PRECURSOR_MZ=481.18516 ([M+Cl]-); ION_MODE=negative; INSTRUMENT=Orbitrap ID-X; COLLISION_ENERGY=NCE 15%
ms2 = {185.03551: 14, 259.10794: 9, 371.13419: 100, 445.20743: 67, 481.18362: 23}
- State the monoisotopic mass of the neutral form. 446.2165
- Give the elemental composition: C22H30N4O6
- What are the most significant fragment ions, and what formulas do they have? 445.20743 C22H29N4O6-; 259.10794 C14H15N2O3-; 185.03551 C10H5N2O2-
- Rings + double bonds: 10
- Class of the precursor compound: Benzenoids > Benzene and substituted derivatives > Phenylcarbamic acid esters
- Structure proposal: CC(C)(C)OC(=O)Nc1ccc(-c2cc(C(=O)NCCCCCCC(=O)NO)no2)cc1
